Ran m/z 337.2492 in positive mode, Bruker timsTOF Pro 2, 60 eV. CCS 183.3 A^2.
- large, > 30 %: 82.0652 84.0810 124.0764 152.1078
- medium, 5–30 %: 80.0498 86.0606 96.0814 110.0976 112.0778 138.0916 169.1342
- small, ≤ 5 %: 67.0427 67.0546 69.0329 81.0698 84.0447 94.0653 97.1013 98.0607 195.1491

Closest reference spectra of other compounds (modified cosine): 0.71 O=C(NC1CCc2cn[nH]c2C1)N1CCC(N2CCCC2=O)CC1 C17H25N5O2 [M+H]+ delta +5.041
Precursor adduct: [M+H]+
Monoisotopic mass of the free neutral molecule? 336.2413
Candidate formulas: C19H32N2O3 (+1.9 ppm), C18H37ClO3 (-3.6 ppm), C14H30F2N6O (-8.9 ppm); 16 CHNOPSFCl formulas within 10 ppm
Chemical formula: C19H32N2O3
Assign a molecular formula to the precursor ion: C19H33N2O3+
Major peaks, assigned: 124.0764 C7H10NO+; 84.0810 C5H10N+; 82.0652 C5H8N+
Molecular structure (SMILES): C1CN(C(=O)C(C)OC2CCCC(C)C2)CCC1N1CCCC1=O
